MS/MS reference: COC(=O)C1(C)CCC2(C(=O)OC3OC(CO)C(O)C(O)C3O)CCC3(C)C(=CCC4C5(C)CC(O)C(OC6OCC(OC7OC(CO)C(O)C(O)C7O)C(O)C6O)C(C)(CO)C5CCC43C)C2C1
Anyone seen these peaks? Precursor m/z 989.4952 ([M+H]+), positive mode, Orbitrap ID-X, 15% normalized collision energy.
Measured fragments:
187.148(37), 295.102(55) <C11H19O9+>, 479.314(35), 497.325(65), 515.336(100)
